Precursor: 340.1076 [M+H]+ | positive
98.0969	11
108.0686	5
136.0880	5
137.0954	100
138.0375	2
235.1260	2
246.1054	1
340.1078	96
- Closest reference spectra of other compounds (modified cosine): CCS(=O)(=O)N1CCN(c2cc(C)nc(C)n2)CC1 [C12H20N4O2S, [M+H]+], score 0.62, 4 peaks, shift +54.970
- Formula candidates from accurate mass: C13H17N5O4S (+0.6 ppm), C16H16F3N3S (-4.1 ppm), C14H18N3O5P (+5.7 ppm), C11H16F3N5O2S (+7.8 ppm); 71 CHNOPSFCl formulas within 10 ppm
- Molecular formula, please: C13H17N5O4S
- Peak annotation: 136.0880 C7H10N3+, 108.0686 C6H8N2+
- Predicted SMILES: CN(C)c1ccc(NS(=O)(=O)c2cn(C)c(=O)n(C)c2=O)cn1
- Which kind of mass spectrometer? Bruker timsTOF Pro 2
- Collision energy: 20 eV
- Collision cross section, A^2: 179.7
